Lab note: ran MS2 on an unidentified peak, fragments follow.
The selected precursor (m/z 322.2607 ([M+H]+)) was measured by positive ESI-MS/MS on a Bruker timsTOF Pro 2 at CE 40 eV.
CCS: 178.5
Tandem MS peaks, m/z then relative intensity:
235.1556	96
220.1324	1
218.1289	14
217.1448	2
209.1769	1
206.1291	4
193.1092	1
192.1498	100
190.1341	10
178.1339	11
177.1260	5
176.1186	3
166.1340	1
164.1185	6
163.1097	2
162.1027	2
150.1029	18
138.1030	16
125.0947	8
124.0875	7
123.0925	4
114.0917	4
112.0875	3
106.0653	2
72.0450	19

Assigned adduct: [M+H]+. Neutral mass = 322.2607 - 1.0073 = 321.2534 Da.
How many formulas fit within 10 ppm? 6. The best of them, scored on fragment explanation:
C17H31N5O +1.8 ppm, 85%
C14H32FN5O2 -1.8 ppm, 1%
C15H36N3O2P -3.4 ppm, 2%
The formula C17H31N5O best accounts for the observed fragments, at +1.8 ppm and RDBE 5.
How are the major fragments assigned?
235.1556 C12H19N4O+, loss of C5H13N
218.1289 C12H16N3O+, loss of C5H16N2
192.1498 C11H18N3+, loss of C6H14N2O
190.1341 C11H16N3+, loss of C6H16N2O
178.1339 C10H16N3+, loss of C7H16N2O
150.1029 C8H12N3+, loss of C9H20N2O
138.1030 C7H12N3+, loss of C10H20N2O
124.0875 C6H10N3+, loss of C11H22N2O
72.0450 C3H6NO+, loss of C14H26N4
Substructure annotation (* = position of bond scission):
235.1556 *C(=O)N1CCC(Cc2n[nH]c(C(C)C)n2)CC1
192.1498 *CCC(CC*)Cc1n[nH]c(C(C)C)n1
190.1341 *CCC(CC*)Cc1n[nH]c(C(C)C)n1
138.1030 *C(*)Cc1n[nH]c(C(C)C)n1
The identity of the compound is CC(C)N(CC)C(=O)N1CCC(Cc2n[nH]c(C(C)C)n2)CC1, formula C17H31N5O.
